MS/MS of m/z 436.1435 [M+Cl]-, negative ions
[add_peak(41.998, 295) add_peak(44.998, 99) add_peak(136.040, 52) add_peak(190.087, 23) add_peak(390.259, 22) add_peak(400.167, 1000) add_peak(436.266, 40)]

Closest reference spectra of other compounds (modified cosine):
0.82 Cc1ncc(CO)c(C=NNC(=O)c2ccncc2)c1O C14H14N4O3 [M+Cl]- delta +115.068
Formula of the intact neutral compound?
C24H23N3O3
Major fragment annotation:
400.167 C24H22N3O3-, 136.040 C7H6NO2-, 41.998 CNO-
Which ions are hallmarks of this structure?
41.998 = cyanate
Annotated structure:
O=C(Nc1ccc(CNC(=O)c2ccccc2OCC2CC2)cc1)c1ccncc1
Instrument:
Orbitrap ID-X
CE:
stepped or merged NCE 15/20/60
